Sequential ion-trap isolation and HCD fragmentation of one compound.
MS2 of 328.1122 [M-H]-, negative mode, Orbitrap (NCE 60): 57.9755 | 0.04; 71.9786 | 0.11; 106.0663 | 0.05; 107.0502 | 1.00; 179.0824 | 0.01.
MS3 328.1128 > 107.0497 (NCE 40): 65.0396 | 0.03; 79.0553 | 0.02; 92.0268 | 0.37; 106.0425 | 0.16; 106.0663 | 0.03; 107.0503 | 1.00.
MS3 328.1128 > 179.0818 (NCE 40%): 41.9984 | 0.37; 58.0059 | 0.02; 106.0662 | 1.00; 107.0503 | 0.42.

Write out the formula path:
C17H18N3O2S- -(C10H11N3OS)-> C7H7O-
C17H18N3O2S- -(C8H7NS)-> C9H11N2O2-
1. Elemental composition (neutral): C17H19N3O2S
2. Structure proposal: c1cc(C)cc(OCC(=O)NNC(=S)NCc2ccccc2)c1
